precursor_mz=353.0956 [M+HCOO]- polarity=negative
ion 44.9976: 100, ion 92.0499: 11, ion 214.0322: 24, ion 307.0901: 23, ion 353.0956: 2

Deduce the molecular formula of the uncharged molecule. C18H16N2OS. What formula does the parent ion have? C19H17N2O3S-. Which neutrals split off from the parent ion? CH2O2 (formic acid from the adduct) to 307.0901. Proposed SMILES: O=C(NCc1ccccc1-c1ccsc1)Nc1ccccc1. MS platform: Orbitrap ID-X. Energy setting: 15% (normalized).
